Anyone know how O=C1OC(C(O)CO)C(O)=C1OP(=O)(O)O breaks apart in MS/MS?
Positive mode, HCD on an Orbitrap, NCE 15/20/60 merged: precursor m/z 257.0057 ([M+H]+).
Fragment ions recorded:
# >30%
98.9840 [H4O4P+], 208.9849 [C5H6O7P+], 238.9956 [C6H8O8P+]
# 5-30%
95.0126 [C5H3O2+], 129.0181 [C5H5O4+], 141.0181 [C6H5O4+], 196.9846 [C4H6O7P+], 257.0060 [C6H10O9P+]
